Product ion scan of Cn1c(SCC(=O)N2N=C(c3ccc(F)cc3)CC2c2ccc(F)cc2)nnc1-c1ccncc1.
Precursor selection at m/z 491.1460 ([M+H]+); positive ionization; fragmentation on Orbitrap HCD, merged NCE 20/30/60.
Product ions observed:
dominant, 30-100%: [233.049,132.055]
intermediate, 5-30%: [491.145,105.045,205.054]
minor, 0-5%: [257.088,109.045,242.078]
